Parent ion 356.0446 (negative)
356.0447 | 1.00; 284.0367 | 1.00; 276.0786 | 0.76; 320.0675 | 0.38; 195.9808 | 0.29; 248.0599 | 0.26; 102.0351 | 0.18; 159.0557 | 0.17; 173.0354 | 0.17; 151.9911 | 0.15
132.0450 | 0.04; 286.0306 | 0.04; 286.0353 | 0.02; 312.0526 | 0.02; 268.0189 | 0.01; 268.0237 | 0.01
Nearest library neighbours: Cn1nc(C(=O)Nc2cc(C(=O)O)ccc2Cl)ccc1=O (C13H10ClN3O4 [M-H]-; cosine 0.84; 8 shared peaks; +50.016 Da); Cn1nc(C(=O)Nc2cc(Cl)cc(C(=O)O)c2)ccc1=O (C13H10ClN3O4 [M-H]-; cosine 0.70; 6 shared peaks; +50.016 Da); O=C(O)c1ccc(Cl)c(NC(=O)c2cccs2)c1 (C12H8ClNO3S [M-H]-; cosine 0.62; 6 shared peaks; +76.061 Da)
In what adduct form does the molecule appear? [M-H]-
What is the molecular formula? C17H12ClN3O4
Can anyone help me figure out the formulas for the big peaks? 320.0675 C17H10N3O4-, 276.0786 C16H10N3O2-, 195.9808 C8H3ClNO3-
Q: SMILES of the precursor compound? c1ccc2c(=O)n(C)nc(C(=O)Nc3cc(C(=O)O)ccc3Cl)c2c1
Which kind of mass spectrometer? Bruker timsTOF Pro 2
Collision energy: 20 eV
CCS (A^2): 183.3
